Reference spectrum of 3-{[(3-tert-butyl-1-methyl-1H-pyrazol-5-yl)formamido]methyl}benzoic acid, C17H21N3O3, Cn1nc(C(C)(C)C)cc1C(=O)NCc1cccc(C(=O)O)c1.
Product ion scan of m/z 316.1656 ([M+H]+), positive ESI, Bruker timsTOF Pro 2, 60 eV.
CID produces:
ProductMz	rel_int
77.0389	40
79.0546	20
81.0453	5
83.0606	18
89.0391	11
91.0547	11
95.0610	3
107.0498	23
109.0406	12
109.0766	8
117.0339	5
119.0505	3
122.0844	4
123.0927	13
135.0449	100
165.1028	15
Collision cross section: 183.1
